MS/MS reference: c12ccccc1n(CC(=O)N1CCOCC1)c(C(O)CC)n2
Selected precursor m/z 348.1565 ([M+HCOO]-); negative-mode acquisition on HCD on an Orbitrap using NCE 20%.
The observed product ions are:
302.1521:8
244.1098:13
175.0515:7
44.9980:100
